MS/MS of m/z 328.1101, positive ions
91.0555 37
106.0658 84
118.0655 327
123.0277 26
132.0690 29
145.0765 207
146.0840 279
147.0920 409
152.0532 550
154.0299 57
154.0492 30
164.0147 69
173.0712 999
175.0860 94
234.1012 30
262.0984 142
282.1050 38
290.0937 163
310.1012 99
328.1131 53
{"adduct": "[M+H]+", "candidate_formulas": "C12H18ClN7S (-1.4 ppm), C17H14FN3O3 (+2.8 ppm), C12H15ClFN7O (+5.4 ppm), C12H20F3N3S2 (-6.9 ppm), C14H15F6NO (-9.0 ppm); 59 CHNOPSFCl formulas within 10 ppm", "formula": "C17H14FN3O3", "fragments": "310.1012 C17H13FN3O2+; 173.0712 C10H9N2O+; 147.0920 C9H11N2+; 146.0840 C9H10N2+; 145.0765 C9H9N2+", "neutral_losses": "H2O (water) to 310.1012", "smiles": "Cc1nc2cc(C(=O)Nc3cc(C(=O)O)ccc3F)ccc2n1C", "instrument": "Bruker timsTOF Pro 2", "collision_energy": "40 eV", "ccs": "184.8"}
